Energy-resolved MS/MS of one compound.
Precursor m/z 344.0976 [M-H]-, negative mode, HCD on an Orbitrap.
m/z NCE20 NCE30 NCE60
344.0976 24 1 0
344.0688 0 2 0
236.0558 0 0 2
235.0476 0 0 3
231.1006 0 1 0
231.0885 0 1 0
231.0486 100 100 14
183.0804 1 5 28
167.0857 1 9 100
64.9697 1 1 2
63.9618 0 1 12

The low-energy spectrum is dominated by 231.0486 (C13H11O2S-), the high-energy spectrum by 167.0857 (C13H11-).
FRAGMENTS: 231.0486 C13H11O2S-; 167.0857 C13H11-; 63.9618 O2S-
FORMULA: C18H19NO4S
SMILES: Cc1ccc(-c2ccc(S(=O)(=O)N3CCCC3C(=O)O)cc2)cc1
